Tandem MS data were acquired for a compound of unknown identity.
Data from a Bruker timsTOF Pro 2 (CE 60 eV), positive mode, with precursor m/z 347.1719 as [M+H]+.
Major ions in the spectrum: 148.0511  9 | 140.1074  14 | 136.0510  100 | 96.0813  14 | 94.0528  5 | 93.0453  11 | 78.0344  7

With [M+H]+ as the ion type, we get M = 347.1719 - 1.0073 = 346.1646.
Taking C17H22N4O4 from the 54 candidates at 10 ppm (+1.5 ppm error, RDBE 9).
Working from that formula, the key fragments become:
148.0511 C7H6N3O+, loss of C10H17NO3
140.1074 C8H14NO+, loss of C9H9N3O3
136.0510 C6H6N3O+, loss of C11H17NO3
96.0813 C6H10N+, loss of C11H13N3O4
78.0344 C5H4N+, loss of C12H19N3O4
Bond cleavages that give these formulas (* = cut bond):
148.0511 *Cn1nc2ccccn2c1=O
136.0510 *n1nc2ccccn2c1=O
96.0813 *CC1CCCN(*)C1
Match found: C17H22N4O4 / O=C(O)CCC1CCCN(C(=O)CCn2nc3ccccn3c2=O)C1
